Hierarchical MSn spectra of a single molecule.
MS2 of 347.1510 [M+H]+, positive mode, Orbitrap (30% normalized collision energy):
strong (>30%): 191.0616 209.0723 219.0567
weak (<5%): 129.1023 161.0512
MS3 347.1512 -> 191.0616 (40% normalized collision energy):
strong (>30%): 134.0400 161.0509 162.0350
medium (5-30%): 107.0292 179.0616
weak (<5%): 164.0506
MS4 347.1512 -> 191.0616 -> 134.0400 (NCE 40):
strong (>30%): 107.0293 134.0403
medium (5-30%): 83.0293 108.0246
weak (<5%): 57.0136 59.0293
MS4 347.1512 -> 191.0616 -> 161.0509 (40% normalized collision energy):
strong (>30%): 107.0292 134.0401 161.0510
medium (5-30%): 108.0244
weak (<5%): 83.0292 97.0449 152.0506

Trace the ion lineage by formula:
C17H20FN4O3+ -(C7H12N2O2)-> C10H8FN2O+ -(C2H3NO)-> C8H5FN+
C17H20FN4O3+ -(C7H12N2O2)-> C10H8FN2O+ -(CH2O)-> C9H6FN2+
FORMULA: C17H19FN4O3
SMILES: CC(=O)N1CCN(C(=O)Cn2cnc3cc(F)c(C)cc3c2=O)CC1
